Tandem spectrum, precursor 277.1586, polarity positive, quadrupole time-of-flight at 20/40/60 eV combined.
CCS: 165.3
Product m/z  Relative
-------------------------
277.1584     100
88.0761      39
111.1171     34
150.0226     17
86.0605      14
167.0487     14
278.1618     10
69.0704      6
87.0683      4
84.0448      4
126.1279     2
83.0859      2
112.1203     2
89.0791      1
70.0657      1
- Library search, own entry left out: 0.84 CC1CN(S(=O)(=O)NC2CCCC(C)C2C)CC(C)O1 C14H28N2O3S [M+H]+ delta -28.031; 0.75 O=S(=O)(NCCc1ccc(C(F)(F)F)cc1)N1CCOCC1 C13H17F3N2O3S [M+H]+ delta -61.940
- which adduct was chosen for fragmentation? [M+H]+
- Neutral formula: C12H24N2O3S
- Which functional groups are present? sulfonamide; morpholine
- Structure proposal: O=S(=O)(NCCC1CCCCC1)N1CCOCC1
